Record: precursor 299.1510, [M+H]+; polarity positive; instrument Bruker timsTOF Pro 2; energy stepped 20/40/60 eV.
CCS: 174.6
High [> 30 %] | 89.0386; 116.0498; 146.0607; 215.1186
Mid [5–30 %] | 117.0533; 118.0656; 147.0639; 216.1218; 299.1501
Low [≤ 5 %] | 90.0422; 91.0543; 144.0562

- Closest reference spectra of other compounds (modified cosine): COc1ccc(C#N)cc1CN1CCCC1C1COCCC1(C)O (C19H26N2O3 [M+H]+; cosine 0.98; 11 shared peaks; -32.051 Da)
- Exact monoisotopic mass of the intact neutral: 298.1430
- Candidate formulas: C13H19FN4O3 (-1.3 ppm), C16H18N4O2 (+2.5 ppm), C9H15FN10O (+7.7 ppm), C10H23ClN4O4 (+9.9 ppm); 29 CHNOPSFCl formulas within 10 ppm
- Top-ranked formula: C16H18N4O2
- Write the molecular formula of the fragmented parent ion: C16H19N4O2+
- MS2 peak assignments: 215.1186 C13H15N2O+; 146.0607 C9H8NO+; 116.0498 C8H6N+
- Which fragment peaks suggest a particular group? 91.0543 = benzyl/tropylium
- Please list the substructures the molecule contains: methoxy, secondary amine, nitrile, benzene ring
- Structural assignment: COc1cc(C#N)ccc1CNC1(c2noc(C)n2)CCC1
- Compound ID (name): 3-methoxy-4-({[1-(5-methyl-1,2,4-oxadiazol-3-yl)cyclobutyl]amino}methyl)benzonitrile
